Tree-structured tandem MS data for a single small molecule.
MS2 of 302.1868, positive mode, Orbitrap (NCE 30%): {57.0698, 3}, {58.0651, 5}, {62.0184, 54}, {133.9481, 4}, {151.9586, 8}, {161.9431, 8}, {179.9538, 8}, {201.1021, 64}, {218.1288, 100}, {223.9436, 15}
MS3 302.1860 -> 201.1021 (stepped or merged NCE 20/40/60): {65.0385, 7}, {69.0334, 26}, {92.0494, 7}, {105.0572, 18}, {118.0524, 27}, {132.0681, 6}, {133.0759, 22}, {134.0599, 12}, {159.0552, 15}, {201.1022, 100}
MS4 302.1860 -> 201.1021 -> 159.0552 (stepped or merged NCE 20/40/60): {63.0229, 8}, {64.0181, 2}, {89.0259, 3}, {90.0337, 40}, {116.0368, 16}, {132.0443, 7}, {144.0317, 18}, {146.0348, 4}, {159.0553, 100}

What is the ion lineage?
C17H24N3O2+ -(C5H11NO)-> C12H13N2O+ -(C3H6)-> C9H7N2O+
adduct: [M+H]+
formula: C17H23N3O2
smiles: CCCCC(=O)NN=C(C)c1cccc(NC(=O)C2CC2)c1
